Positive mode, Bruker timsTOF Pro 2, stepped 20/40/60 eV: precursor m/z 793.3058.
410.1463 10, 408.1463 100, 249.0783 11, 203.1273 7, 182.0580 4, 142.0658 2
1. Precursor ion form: [2M+Na]+
2. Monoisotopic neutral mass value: 385.1572
3. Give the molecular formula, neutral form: C19H23N5O2S
4. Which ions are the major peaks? 408.1463 C19H23N5NaO2S+, 249.0783 C9H14N4NaOS+
5. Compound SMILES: CC(C)c1nc2n(n1)CCCC2NS(=O)(=O)Cc1cccc2cccnc12
